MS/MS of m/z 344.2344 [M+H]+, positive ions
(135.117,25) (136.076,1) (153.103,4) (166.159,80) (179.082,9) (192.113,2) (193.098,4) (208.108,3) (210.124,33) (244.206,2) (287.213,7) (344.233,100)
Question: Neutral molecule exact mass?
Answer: 343.2260
Question: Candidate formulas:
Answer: C17H30FN3O3 (0.0 ppm), C13H29N9S (+1.3 ppm), C20H29N3O2 (+3.3 ppm), C13H26FN9O (+7.8 ppm); 19 CHNOPSFCl formulas within 10 ppm
Question: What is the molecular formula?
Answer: C20H29N3O2
Question: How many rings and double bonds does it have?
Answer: 8
Question: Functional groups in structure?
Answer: amide
Question: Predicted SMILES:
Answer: CCc1c(C(=O)N(C)C2C3CC4CC(C3)CC2C4)[nH]c(C)c1C(N)=O
Question: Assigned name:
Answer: N2-(adamantan-2-yl)-3-ethyl-N2,5-dimethyl-1H-pyrrole-2,4-dicarboxamide
Question: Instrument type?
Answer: Bruker timsTOF Pro 2
Question: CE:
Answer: 20 eV
Question: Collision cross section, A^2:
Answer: 187.7
